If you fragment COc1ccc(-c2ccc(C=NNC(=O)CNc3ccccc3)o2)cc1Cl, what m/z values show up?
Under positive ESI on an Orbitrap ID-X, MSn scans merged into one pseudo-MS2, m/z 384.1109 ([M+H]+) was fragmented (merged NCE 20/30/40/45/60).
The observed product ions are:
251.0581 : 100.0;
106.0648 : 48.2;
220.0160 : 39.0;
235.0395 : 36.9;
228.0767 : 20.6;
51.0229 : 18.6;
95.0490 : 18.3;
192.0209 : 15.1
